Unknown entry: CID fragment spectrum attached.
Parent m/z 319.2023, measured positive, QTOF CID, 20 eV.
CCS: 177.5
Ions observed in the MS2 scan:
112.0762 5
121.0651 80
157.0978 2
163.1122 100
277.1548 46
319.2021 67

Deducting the [M+H]+ adduct from the precursor gives 319.2023 - 1.0073 = 318.1950 Da.
Candidates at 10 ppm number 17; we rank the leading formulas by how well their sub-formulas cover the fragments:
C11H26N8OS 0.0 ppm, 100%
C18H26N2O3 +2.1 ppm, 100%
C12H27N6O2P +5.4 ppm, 100%
Tied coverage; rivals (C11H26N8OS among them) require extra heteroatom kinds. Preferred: C18H26N2O3, +2.1 ppm, RDBE 7.
Identify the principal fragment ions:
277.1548 C15H21N2O3+, loss of propene (C3H6)
163.1122 C11H15O+, loss of C7H12N2O2
121.0651 C8H9O+, loss of C10H18N2O2
112.0762 C6H10NO+, loss of C12H17NO2
Portions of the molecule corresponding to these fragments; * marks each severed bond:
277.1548 *Oc1ccc(CCNC(=O)C2(C)CCN(C)C2=O)cc1
163.1122 *CCc1ccc(OC(C)C)cc1
112.0762 *C1(C)CCN(C)C1=O
Pretty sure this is CC(C)Oc1ccc(CCNC(=O)C2(C)CCN(C)C2=O)cc1 - formula checks out as C18H26N2O3.
